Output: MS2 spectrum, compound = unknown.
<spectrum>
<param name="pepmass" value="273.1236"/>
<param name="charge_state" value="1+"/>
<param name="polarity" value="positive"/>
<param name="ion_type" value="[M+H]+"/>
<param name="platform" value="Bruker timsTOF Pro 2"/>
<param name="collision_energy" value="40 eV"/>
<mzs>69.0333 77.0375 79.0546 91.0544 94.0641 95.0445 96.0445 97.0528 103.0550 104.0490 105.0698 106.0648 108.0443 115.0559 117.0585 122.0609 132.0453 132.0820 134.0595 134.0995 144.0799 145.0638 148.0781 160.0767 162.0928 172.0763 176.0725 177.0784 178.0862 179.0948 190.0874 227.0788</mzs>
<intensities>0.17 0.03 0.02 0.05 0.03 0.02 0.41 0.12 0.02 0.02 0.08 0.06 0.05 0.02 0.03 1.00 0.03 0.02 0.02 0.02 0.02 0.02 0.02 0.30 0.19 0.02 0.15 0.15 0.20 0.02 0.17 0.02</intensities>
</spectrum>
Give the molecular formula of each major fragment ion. 160.0767 C10H10NO+; 122.0609 C7H8NO+; 96.0445 C5H6NO+. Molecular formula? C15H16N2O3. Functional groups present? amide; lactam; benzene ring; alkyne. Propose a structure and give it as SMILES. C#CCNC(=O)COc1ccc(N2CCCC2=O)cc1. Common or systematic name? 2-[4-(2-oxopyrrolidin-1-yl)phenoxy]-N-(prop-2-yn-1-yl)acetamide.
